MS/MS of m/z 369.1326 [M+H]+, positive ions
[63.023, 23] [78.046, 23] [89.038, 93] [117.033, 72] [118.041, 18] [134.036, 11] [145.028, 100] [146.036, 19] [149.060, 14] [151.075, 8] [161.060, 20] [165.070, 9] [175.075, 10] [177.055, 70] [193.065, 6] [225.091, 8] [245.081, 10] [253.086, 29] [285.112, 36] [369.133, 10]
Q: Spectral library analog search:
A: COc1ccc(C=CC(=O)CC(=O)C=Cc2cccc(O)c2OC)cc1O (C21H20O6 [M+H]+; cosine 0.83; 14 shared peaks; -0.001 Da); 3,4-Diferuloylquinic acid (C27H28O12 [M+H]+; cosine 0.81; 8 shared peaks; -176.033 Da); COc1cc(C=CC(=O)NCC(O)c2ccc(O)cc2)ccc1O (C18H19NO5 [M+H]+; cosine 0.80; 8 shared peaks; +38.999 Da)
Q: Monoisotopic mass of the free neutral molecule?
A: 368.1260
Q: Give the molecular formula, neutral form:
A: C21H20O6
Q: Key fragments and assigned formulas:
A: 177.055 C10H9O3+, 161.060 C10H9O2+, 146.036 C9H6O2+, 145.028 C9H5O2+, 117.033 C8H5O+, 89.038 C7H5+, 78.046 C6H6+, 63.023 C5H3+
Q: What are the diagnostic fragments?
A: 177.055 = feruloyl acylium
Q: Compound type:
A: Diarylheptanoids / Linear diarylheptanoids
Q: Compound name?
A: (1E,4Z,6E)-5-hydroxy-1,7-bis(4-hydroxy-3-methoxyphenyl)hepta-1,4,6-trien-3-one
Q: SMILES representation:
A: COc1cc(C=CC(=O)C=C(O)C=Cc2ccc(O)c(OC)c2)ccc1O
Q: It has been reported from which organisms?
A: Curcuma longa, Curcuma zedoaria, Curcuma xanthorrhiza, among others
Q: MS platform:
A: Orbitrap ID-X, MSn scans merged into one pseudo-MS2
Q: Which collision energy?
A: NCE 20/30/40/60 merged
